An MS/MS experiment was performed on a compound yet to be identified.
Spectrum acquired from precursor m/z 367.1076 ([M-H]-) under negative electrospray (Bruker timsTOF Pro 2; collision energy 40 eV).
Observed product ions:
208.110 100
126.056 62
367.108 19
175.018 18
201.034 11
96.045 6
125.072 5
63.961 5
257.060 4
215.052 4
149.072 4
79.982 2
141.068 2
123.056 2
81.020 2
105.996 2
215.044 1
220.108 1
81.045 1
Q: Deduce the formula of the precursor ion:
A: C15H19N4O5S-
Q: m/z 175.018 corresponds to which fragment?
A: C5H7N2O3S-
Q: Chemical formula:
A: C15H20N4O5S
Q: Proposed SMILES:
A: O1C(CNS(=O)(=O)c2c(C)noc2C)CCC1c1nc(C2CC2)no1
